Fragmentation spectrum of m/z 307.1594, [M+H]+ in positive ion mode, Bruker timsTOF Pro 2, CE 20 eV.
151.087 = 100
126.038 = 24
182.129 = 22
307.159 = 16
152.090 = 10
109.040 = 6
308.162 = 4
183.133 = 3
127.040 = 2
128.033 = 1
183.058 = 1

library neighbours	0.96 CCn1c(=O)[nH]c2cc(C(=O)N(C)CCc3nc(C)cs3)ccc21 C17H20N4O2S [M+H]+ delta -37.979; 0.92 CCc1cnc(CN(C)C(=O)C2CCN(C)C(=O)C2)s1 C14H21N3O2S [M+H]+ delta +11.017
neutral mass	306.1514
candidate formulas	C12H23FN4O2S (-1.5 ppm), C15H22N4OS (+2.3 ppm), C14H27ClN2OS (-3.7 ppm); 26 CHNOPSFCl formulas within 10 ppm
formula	C15H22N4OS
smiles	C(Cc1ncc(C)s1)N(C)C(=O)c1cn(C(C)C)nc1C
